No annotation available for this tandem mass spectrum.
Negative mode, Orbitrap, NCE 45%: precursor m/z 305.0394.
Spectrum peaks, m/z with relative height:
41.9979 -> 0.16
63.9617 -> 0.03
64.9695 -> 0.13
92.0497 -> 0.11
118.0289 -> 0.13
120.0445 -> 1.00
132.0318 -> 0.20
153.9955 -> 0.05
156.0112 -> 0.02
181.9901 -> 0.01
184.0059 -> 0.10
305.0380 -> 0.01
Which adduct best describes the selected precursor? [M-H]-. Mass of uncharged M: 306.0474. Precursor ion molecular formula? C14H10FN2O3S-. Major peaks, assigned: 132.0318 C7H4N2O-; 120.0445 C7H6NO-; 41.9979 CNO-. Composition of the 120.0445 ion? C7H6NO-. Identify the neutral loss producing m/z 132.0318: C7H6FO2S. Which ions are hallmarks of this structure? 41.9979 = cyanate. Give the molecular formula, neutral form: C14H11FN2O3S. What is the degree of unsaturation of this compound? 10. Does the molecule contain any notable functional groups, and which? sulfonamide; urea; benzene ring; aryl fluoride. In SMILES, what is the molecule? O=C1Nc2ccccc2S(=O)(=O)N1Cc1ccc(F)cc1.
